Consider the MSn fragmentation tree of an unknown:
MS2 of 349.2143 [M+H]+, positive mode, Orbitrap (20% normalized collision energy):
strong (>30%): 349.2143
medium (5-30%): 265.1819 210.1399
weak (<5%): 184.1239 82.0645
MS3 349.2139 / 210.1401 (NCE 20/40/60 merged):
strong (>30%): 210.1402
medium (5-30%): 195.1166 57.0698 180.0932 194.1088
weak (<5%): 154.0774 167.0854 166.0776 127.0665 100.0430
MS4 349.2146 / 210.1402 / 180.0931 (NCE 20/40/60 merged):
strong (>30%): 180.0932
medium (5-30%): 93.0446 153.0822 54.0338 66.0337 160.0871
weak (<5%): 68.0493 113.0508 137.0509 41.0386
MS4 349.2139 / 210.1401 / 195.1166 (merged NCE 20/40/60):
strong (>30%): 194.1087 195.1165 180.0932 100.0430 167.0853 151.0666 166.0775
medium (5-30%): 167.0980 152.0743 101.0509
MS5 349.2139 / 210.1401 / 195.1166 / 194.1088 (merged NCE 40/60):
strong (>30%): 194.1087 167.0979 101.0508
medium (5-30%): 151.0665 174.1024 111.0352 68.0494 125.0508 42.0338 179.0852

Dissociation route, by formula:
C17H26FN6O+, minus C6H9N3O gives C11H17FN3+, minus C2H6 gives C9H11FN3+
C17H26FN6O+, minus C6H9N3O gives C11H17FN3+, minus CH3 gives C10H14FN3+, minus H gives C10H13FN3+
Question: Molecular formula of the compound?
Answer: C17H25FN6O
Question: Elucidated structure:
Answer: Cc1nc(CN2CCN(c3nc(C(C)(C)C)nc(C)c3F)CC2)no1
